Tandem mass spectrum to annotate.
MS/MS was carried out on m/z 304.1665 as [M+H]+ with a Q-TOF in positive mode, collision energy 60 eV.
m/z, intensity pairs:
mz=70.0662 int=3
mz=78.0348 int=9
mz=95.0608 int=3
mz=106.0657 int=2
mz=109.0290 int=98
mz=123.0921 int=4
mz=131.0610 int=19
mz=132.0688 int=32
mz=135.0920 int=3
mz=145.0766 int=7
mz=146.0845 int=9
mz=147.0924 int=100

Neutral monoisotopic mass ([M+H]+): 304.1665 - 1.0073 = 303.1592 Da
Candidates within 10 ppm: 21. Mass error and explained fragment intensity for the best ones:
C16H21N3O3 +3.1 ppm, 96%
C14H18FN7 -5.1 ppm, 62%
C10H22N7O2P +6.5 ppm, 90%
C9H18FN9O2 +8.2 ppm, 87%
C16H21N3O3 accounts for the largest share of fragment intensity and is selected (+3.1 ppm, RDBE 8).
Candidate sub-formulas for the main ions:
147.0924 C9H11N2+, loss of C7H11NO3
146.0845 C9H10N2+, loss of C7H12NO3
145.0766 C9H9N2+, loss of C7H13NO3
132.0688 C8H8N2+, loss of C8H14NO3
131.0610 C8H7N2+, loss of C8H15NO3
109.0290 C6H5O2+, loss of C10H17N3O
78.0348 C5H4N+, loss of C11H18N2O3
Fragment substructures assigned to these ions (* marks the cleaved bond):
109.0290 *C(=O)c1ccc(C)o1
Pretty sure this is 2-[(2S,4R)-4-methoxy-1-(5-methylfuran-2-carbonyl)pyrrolidin-2-yl]-4,5-dimethyl-1H-imidazole, C16H21N3O3, SMILES COC1CC(c2nc(C)c(C)[nH]2)N(C(=O)c2ccc(C)o2)C1.
